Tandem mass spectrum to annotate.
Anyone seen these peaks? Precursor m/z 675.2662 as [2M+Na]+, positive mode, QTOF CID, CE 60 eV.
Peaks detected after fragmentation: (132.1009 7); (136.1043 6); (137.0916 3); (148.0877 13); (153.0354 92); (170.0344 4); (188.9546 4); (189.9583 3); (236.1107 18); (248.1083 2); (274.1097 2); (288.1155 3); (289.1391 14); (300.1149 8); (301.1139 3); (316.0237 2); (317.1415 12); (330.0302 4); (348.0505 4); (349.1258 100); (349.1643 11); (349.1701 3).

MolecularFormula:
C17H18N4O3
Which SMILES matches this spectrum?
Cc1ccc(NC(=O)Cn2c(=O)c(C#N)c(C)n(C)c2=O)c(C)c1
